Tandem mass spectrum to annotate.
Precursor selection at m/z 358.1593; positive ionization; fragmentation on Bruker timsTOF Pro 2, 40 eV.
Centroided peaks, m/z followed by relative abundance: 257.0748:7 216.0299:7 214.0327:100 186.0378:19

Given [M+H]+, one obtains M = 358.1593 - 1.0073 = 357.1520 Da.
Accurate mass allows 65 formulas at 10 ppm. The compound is C19H23N3O2S (+2.6 ppm, 10 rings plus double bonds).
Top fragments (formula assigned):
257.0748 C14H13N2OS+, loss of C5H11NO
214.0327 C12H8NOS+, loss of C7H16N2O
186.0378 C11H8NS+, loss of C8H16N2O2
Substructures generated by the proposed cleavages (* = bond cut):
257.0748 *C(C)NC(=O)c1ccc(Sc2ccccn2)cc1
214.0327 *C(=O)c1ccc(Sc2ccccn2)cc1
186.0378 *c1ccc(Sc2ccccn2)cc1
In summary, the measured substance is CC(NC(=O)c1ccc(Sc2ccccn2)cc1)C(=O)NC(C)(C)C, of composition C19H23N3O2S.
No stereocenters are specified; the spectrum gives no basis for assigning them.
